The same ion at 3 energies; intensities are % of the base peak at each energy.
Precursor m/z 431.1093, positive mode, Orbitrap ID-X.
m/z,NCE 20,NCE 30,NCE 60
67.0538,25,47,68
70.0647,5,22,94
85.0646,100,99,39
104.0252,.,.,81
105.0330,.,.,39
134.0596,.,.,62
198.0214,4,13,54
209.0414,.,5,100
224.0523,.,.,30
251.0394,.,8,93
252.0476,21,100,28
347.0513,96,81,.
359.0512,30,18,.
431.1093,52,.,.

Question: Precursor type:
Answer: [M+H]+
Question: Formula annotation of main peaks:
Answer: 359.0512 C17H15N2O3S2+, 347.0513 C16H15N2O3S2+, 252.0476 C15H10NOS+, 224.0523 C14H10NS+, 198.0214 C8H8NO3S+, 105.0330 C7H5O+, 104.0252 C7H4O+, 85.0646 C5H9O+
Question: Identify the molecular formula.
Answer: C21H22N2O4S2
Question: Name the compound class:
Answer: Benzene and substituted derivatives / Benzenesulfonamides
Question: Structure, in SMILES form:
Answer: CN(CC1CCCO1)S(=O)(=O)c1ccc(C(=O)Nc2ccc3sccc3c2)cc1
